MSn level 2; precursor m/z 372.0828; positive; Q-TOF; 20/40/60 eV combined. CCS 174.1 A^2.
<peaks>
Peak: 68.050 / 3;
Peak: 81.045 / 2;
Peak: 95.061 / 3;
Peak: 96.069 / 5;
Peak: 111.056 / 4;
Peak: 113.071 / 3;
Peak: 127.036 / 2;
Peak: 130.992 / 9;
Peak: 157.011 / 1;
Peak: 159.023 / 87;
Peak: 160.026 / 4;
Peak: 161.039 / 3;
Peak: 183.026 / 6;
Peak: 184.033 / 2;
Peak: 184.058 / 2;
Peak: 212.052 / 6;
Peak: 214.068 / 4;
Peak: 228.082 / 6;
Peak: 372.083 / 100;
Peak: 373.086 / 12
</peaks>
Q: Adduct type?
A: [M+H]+
Q: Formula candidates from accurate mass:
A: C13H9F4N7O2 (+0.4 ppm), C15H15F2N3O4S (+1.1 ppm), C11H19Cl2N5O5 (-2.2 ppm), C13H17F3NO6P (+2.6 ppm); 135 CHNOPSFCl formulas within 10 ppm
Q: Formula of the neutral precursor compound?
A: C15H15F2N3O4S
Q: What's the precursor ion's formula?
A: C15H16F2N3O4S+
Q: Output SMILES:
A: CCn1cc(S(=O)(=O)N2CC3Oc4c(F)ccc(F)c4OC3C2)cn1
